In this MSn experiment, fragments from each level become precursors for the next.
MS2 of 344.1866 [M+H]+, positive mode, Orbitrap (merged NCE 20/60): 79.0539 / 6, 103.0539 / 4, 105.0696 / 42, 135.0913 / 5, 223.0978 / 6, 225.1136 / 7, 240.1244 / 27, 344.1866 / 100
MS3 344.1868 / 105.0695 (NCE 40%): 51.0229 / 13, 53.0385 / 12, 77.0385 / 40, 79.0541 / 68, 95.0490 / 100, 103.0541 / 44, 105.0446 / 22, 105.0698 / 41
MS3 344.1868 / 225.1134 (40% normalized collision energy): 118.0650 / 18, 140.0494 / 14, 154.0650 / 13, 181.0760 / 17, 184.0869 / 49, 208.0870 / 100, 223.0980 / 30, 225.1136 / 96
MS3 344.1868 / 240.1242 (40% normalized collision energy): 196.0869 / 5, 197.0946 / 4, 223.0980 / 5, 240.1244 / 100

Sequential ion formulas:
C21H22N5+, minus C13H13N5 gives C8H9+
C21H22N5+, minus C8H9N gives C13H13N4+
C21H22N5+, minus C8H8 gives C13H14N5+
What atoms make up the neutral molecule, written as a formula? C21H21N5. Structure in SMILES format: Cc1nnc(NCCc2ccccc2)c2nn(-c3ccccc3)c(C)c12.
